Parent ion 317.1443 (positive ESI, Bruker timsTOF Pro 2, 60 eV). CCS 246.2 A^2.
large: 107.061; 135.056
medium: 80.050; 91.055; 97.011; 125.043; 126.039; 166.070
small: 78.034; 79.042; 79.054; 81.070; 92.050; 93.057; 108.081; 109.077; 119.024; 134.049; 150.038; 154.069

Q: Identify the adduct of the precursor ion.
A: [M+H]+
Q: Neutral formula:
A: C16H20N4OS
Q: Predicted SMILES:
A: c1(C)ccncc1NC(=O)NCC1CCCc2sc(C)nc21
